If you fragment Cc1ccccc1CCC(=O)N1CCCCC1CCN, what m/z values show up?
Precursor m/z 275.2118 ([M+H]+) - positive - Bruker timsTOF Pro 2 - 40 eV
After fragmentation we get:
Large [30-100%]	119.086 [C9H11+], 112.113 [C7H14N+], 105.070 [C8H9+]
Medium [5-30%]	258.187 [C17H24NO+], 129.139 [C7H17N2+], 117.070 [C9H9+], 95.086 [C7H11+], 91.054 [C7H7+], 84.081 [C5H10N+]
Small [0-5%]	147.081 [C10H11O+], 103.055 [C8H7+], 98.097 [C6H12N+], 93.070 [C7H9+], 79.055 [C6H7+], 77.039 [C6H5+], 70.065 [C4H8N+]
CCS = 159.7
